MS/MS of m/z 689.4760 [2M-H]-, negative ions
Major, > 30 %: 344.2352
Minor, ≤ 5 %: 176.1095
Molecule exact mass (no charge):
345.2416
Empirical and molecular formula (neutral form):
C20H31N3O2
Structure, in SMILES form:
c1(CN(CC2CC2)C(=O)NCCN2CCCCC2C)cccc(O)c1
MS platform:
Bruker timsTOF Pro 2
Collision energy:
40 eV
CCS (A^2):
265.9
